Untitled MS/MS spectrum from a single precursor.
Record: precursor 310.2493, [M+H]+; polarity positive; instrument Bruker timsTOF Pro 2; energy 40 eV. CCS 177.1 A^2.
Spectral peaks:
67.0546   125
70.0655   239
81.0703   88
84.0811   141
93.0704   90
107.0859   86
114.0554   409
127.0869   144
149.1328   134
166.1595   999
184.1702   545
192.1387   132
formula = C17H31N3O2
smiles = CC1CCC(O)C(C2CCCN2C(=O)NCC2(N)CCC2)C1
